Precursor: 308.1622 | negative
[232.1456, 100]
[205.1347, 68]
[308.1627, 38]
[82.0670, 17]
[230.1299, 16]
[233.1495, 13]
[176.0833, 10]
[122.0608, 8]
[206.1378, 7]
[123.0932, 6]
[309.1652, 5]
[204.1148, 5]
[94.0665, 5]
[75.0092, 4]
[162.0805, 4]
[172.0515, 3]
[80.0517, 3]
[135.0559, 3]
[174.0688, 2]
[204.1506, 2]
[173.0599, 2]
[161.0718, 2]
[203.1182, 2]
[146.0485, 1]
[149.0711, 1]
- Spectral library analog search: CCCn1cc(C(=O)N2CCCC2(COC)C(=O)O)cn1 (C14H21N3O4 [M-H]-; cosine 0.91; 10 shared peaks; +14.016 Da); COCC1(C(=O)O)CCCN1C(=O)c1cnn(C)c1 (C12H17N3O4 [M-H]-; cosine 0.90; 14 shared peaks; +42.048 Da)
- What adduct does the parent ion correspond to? [M-H]-
- How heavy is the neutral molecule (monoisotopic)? 309.1689
- Chemical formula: C15H23N3O4
- What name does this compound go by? 2-(methoxymethyl)-1-[1-(2-methylpropyl)-1H-pyrazole-4-carbonyl]pyrrolidine-2-carboxylic acid
- What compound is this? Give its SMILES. COCC1(C(=O)O)CCCN1C(=O)c1cnn(CC(C)C)c1
- Which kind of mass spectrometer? Bruker timsTOF Pro 2
- CE: stepped 20/40/60 eV
- CCS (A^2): 173.0
